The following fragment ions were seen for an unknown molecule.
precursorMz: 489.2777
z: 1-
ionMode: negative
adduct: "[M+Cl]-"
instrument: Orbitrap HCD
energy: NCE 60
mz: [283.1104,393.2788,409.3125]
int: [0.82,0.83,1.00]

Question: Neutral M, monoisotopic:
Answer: 454.3083
Question: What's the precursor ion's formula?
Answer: C29H42ClO4-
Question: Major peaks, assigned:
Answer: 409.3125 C28H41O2-; 393.2788 C27H37O2-
Question: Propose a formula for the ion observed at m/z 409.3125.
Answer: C28H41O2-
Question: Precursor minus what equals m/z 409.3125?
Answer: CHClO2
Question: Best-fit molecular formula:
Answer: C29H42O4
Question: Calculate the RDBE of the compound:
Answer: 9
Question: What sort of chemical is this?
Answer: Lipids and lipid-like molecules / Steroids and steroid derivatives
Question: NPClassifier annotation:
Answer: Terpenoids > Steroids > Ergostane steroids
Question: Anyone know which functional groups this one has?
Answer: carboxylic acid; ketone; steroid-type tetracycle
Question: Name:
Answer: Antcin A
Question: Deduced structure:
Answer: C=C(CCC(C)C1CCC2C3=C(C(=O)CC21C)C1(C)CCC(=O)C(C)C1CC3)C(C)C(=O)O
